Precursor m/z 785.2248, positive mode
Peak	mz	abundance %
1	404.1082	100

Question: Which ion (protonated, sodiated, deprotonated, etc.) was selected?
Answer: [2M+Na]+
Question: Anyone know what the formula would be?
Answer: C17H23N3O3S2
Question: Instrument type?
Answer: Bruker timsTOF Pro 2
Question: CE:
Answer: 20 eV
Question: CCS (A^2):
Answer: 268.3
